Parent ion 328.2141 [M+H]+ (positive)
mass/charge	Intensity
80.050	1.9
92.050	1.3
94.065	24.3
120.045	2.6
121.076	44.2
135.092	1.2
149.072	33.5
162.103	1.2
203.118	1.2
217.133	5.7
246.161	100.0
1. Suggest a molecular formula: C18H25N5O
2. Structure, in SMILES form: Cc1cnn(CC2CCCCN2C(=O)c2ccnc(N(C)C)c2)c1
3. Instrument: Bruker timsTOF Pro 2
4. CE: 40 eV
5. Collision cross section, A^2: 180.6
